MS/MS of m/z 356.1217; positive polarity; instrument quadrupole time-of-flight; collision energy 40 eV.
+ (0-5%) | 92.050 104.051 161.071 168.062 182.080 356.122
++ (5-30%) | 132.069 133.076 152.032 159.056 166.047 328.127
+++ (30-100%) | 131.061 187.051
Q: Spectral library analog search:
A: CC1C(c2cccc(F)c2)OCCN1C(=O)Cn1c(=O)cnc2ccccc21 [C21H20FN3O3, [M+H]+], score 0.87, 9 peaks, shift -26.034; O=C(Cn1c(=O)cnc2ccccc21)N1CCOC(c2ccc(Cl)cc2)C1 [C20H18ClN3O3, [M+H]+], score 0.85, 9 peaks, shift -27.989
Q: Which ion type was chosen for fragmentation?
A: [M+H]+
Q: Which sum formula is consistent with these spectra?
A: C16H16F3N3O3
Q: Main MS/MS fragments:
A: 328.127 C15H17F3N3O2+, 166.047 C6H7F3NO+, 152.032 C5H5F3NO+, 133.076 C8H9N2+
Q: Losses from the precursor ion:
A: CO (carbon monoxide) to 328.127
Q: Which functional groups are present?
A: amide, benzene ring, morpholine, trifluoromethyl
Q: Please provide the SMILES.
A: CC1OCCN(C(=O)Cn2c(=O)cnc3ccccc32)C1C(F)(F)F
